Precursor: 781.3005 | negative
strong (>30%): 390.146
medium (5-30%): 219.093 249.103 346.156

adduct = [2M-H]-
formula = C22H21N3O4
rdbe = 14
smiles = O=C(c1cn(-c2ccccc2)nc1-c1cccc(OC)c1)N1CCC(C(=O)O)C1
instrument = Bruker timsTOF Pro 2
collision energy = 20/40/60 eV combined
ccs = 275.0
